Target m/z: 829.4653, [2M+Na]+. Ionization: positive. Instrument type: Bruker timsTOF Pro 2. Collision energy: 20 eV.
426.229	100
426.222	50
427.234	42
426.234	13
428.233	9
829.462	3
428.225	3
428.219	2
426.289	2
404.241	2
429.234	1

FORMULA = C24H29N5O
